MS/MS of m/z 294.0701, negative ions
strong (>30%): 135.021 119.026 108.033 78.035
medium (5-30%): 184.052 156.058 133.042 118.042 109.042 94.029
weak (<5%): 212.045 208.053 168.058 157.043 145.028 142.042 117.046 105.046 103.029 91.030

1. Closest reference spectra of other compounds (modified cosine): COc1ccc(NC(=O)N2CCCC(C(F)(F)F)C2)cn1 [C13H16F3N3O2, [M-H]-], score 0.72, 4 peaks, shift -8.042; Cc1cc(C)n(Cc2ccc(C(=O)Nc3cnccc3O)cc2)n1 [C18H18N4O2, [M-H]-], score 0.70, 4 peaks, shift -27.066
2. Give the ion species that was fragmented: [M-H]-
3. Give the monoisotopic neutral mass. 295.0768
4. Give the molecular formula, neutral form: C13H11F2N3O3
5. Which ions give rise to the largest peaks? 184.052 C10H6N3O-, 108.033 C5H4N2O-, 94.029 C5H4NO-, 91.030 C5H3N2-, 78.035 C5H4N-
6. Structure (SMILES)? O=C(Nc1cccnc1OCC(F)F)c1ncccc1O
7. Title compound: N-[2-(2,2-difluoroethoxy)pyridin-3-yl]-3-hydroxypyridine-2-carboxamide
8. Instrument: Bruker timsTOF Pro 2
9. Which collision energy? 60 eV
10. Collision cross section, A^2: 160.5
